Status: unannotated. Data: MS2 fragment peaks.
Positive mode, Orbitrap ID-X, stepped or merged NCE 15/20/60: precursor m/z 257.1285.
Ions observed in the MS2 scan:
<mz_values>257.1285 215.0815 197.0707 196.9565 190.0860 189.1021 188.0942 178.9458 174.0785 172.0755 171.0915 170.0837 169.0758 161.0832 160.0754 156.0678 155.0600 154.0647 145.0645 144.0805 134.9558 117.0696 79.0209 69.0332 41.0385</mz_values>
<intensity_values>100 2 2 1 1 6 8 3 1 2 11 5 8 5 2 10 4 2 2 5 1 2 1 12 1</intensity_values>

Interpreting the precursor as [M+H]+ gives M = 257.1285 - 1.0073, i.e. 256.1212 Da.
At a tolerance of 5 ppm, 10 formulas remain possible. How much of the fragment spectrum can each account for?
C15H16N2O2 +0.2 ppm, 93%
C6H18FN6O2P -0.3 ppm, 63%
C10H17ClN6 +3.5 ppm, 22%
C15H16N2O2 explains the most fragment signal, so it is taken as the formula (+0.2 ppm, 9 rings plus double bonds).
Main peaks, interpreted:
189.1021 C11H13N2O+, loss of C4H4O
188.0942 C11H12N2O+, loss of C4H5O
171.0915 C11H11N2+, loss of C4H6O2
170.0837 C11H10N2+, loss of C4H7O2
169.0758 C11H9N2+, loss of C4H8O2
156.0678 C10H8N2+, loss of C5H9O2
155.0600 C10H7N2+, loss of C5H10O2
144.0805 C10H10N+, loss of C5H7NO2
69.0332 C4H5O+, loss of C11H12N2O
It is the C15H16N2O2 compound drawn as Cc1cc2[nH]c(=O)cc(C)c2cc1NC(=O)C1CC1.
